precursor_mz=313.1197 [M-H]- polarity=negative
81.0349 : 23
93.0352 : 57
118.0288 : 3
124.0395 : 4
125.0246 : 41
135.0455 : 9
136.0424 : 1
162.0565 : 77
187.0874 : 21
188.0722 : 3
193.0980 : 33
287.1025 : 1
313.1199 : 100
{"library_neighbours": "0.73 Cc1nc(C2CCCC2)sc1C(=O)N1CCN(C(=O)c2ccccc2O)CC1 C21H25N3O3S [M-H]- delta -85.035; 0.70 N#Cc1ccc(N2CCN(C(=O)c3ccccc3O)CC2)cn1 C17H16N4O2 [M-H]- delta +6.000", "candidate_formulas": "C9H20ClFN6O3 (+0.1 ppm), C17H18N2O4 (+1.0 ppm), C11H19N6O3P (+4.3 ppm), C8H23N6O3PS (-6.4 ppm), C10H23FN4O2S2 (+7.4 ppm); 48 CHNOPSFCl formulas within 10 ppm", "formula": "C17H18N2O4", "fragments": "193.0980 C10H13N2O2-, 188.0722 C11H10NO2-, 187.0874 C11H11N2O-, 162.0565 C9H8NO2-, 135.0455 C8H7O2-, 124.0395 C6H6NO2-, 93.0352 C6H5O-, 81.0349 C5H5O-", "name": "2-[4-(3-methylfuran-2-carbonyl)piperazine-1-carbonyl]phenol", "smiles": "Cc1ccoc1C(=O)N1CCN(C(=O)c2ccccc2O)CC1", "instrument": "Bruker timsTOF Pro 2", "collision_energy": "20/40/60 eV combined", "ccs": "178.6"}
